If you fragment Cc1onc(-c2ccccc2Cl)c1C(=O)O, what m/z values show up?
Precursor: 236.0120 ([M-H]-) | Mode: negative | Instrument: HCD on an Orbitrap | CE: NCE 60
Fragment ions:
40.0188 (11), 41.0028 (6), 65.9979 (2, C3NO-), 82.0293 (100, C4H4NO-), 126.9952 (3)
